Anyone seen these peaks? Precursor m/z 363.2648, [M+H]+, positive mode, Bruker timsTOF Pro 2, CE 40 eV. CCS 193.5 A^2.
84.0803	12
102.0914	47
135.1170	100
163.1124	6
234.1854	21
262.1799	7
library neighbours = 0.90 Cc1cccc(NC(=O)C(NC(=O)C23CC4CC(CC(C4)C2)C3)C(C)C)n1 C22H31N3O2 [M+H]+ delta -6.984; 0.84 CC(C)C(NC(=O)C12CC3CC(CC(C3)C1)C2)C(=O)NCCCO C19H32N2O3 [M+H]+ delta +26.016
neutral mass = 362.2569
candidate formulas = C21H34N2O3 (+1.6 ppm), C14H31FN8O2 (+5.9 ppm), C21H37ClF2 (+6.5 ppm), C18H38N2O3S (-7.7 ppm); 17 CHNOPSFCl formulas within 10 ppm
formula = C21H34N2O3
fragments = 262.1799 C16H24NO2+, 234.1854 C15H24NO+, 163.1124 C11H15O+, 135.1170 C10H15+, 102.0914 C5H12NO+, 84.0803 C5H10N+
smiles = CC(C)C(NC(=O)C12CC3CC(CC(C3)C1)C2)C(=O)N1CCC(O)CC1
